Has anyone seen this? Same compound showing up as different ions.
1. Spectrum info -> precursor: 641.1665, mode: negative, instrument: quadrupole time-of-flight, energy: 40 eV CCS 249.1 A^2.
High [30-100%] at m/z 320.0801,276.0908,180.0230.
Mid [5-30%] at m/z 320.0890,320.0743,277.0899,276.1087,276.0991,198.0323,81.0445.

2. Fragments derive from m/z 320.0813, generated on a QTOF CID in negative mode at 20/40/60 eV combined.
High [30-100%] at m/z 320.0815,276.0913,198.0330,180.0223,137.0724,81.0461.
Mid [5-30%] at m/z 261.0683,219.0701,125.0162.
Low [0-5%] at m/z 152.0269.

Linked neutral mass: 321.0869 from 641.1665 as [2M-H]-, 321.0886 from 320.0813 as [M-H]-
FORMULA: C15H16ClN3O3
FRAGMENTS: from the [M-H]- precursor, 276.0913 C14H15ClN3O-; 198.0330 C9H9ClNO2-; 180.0223 C9H7ClNO-; 137.0724 C7H9N2O-; 81.0461 C4H5N2-
SMILES: Cc1cnn(CC(=O)N(CC(=O)O)Cc2ccc(Cl)cc2)c1
NAME: 2-{N-[(4-chlorophenyl)methyl]-2-(4-methyl-1H-pyrazol-1-yl)acetamido}acetic acid
